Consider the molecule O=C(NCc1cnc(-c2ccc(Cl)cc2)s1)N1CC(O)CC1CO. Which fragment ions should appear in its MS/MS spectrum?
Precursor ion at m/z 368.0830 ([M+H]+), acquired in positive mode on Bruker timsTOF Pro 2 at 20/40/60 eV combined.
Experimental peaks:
strong (>30%): 144.0662 [C6H10NO3+] 195.9989 [C9H7ClNS+] 207.9991 [C10H7ClNS+] 251.0047 [C11H8ClN2OS+] 368.0837 [C16H19ClN3O3S+]
medium (5-30%): 100.0763 [C5H10NO+] 118.0869 [C5H12NO2+] 126.0557 [C6H8NO2+] 138.0111 173.0926 [C7H13N2O3+] 174.0379 [C10H8NS+]
weak (<5%): 82.0659 [C5H8N+] 154.9719 164.0271 [C7H6N3S+]
